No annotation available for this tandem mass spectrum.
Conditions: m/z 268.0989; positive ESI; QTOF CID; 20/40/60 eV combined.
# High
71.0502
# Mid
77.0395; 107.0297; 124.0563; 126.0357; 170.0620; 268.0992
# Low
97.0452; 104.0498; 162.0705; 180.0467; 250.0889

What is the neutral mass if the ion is [M+H]+? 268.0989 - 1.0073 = 267.0916 Da.
Neutral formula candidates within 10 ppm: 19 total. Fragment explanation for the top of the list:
C14H10FN5 -1.5 ppm, 17%
C13H14FNO4 +3.5 ppm, 33%
C11H11F2N5O -5.8 ppm, 23%
C7H15FN5O3P +7.4 ppm, 27%
Final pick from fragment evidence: C13H14FNO4, at +3.5 ppm, RDBE 7.
Can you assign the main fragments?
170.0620 C8H9FNO2+, loss of C5H6O2
124.0563 C7H7FN+, loss of C6H8O4
107.0297 C7H4F+, loss of C6H11NO4
97.0452 C6H6F+, loss of C7H9NO4
71.0502 C4H7O+, loss of C9H8FNO3
Each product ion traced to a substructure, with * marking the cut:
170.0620 *Nc1ccc(CC(=O)O)c(F)c1
124.0563 *Cc1ccc(N*)cc1F
107.0297 *Cc1ccc(*)cc1F
97.0452 *c1ccc(*)c(F)c1
The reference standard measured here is 2-[2-fluoro-4-(oxolane-2-amido)phenyl]acetic acid, C13H14FNO4, O=C(O)Cc1ccc(NC(=O)C2CCCO2)cc1F.
